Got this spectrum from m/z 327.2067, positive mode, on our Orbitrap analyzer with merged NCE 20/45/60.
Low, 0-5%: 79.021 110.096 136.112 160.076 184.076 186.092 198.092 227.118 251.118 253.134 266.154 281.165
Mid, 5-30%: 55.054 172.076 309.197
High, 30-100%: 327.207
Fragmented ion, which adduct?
[M+H]+
Elemental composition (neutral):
C20H26N2O2
Assigned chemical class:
Cinchona alkaloids
Pathway, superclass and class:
Alkaloids; Tryptophan alkaloids
Report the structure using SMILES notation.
CCC1CN2CCC1CC2C(O)c1ccnc2ccc(OC)cc12
Where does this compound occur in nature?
Cinchona calisaya, Cinchona pubescens
